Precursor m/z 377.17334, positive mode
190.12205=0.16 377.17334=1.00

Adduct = [M+H]+
Neutral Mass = 376.1666
Candidate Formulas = C19H24F4O3 (-0.2 ppm), C19H25ClN4O2 (-1.4 ppm), C18H29ClO6 (+2.1 ppm), C12H30ClFN6S2 (+3.9 ppm), C16H26ClFN4O3 (-4.5 ppm); 48 CHNOPSFCl formulas within 5 ppm
Formula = C19H25ClN4O2
Fragments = 190.12205 C12H16NO+
Smiles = COc1ccccc1N1CCC(NC(=O)Cn2nc(C)c(Cl)c2C)CC1
Instrument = Orbitrap ID-X
Collision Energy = 20% (normalized)
